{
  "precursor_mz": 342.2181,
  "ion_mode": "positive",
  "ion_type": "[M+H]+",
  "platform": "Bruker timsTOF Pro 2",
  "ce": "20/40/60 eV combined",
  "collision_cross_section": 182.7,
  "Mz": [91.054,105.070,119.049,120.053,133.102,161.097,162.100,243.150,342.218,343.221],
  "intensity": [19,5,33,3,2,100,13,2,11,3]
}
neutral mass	341.2103
diagnostic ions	91.054 = benzyl/tropylium
formula	C20H27N3O2
rdbe	9
smiles	Cn1cc(C2OCCCC2NCc2cccc3c2OC(C)(C)C3)cn1
